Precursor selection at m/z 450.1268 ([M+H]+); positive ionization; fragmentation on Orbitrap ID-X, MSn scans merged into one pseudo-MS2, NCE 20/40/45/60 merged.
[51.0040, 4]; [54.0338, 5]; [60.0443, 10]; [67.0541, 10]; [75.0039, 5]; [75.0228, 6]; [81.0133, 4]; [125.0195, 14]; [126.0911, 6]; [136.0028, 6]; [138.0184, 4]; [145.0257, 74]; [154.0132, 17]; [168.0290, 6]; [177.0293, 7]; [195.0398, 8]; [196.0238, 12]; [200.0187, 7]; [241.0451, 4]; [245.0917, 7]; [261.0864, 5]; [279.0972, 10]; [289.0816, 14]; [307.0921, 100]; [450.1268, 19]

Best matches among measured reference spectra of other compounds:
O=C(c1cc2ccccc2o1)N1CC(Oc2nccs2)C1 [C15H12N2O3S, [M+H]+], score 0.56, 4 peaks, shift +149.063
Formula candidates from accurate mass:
C21H18F3N3O5 (-0.7 ppm), C13H26Cl2F5N5S (-2.4 ppm), C12H23ClF6N5O2P (+2.9 ppm); 139 CHNOPSFCl formulas within 5 ppm
Write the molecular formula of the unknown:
C21H18F3N3O5
Parent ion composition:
C21H19F3N3O5+
Can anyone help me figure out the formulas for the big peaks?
289.0816 C14H13N2O5+; 125.0195 C7H3F2+; 67.0541 C5H7+
Which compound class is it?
Pyridinecarboxylic acids and derivatives
Structure, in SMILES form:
O=C(NCc1c(F)cc(F)cc1F)c1cn2c(c(O)c1=O)C(=O)N1C3CCC(C3)OC1C2
Give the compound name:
Bictegravir
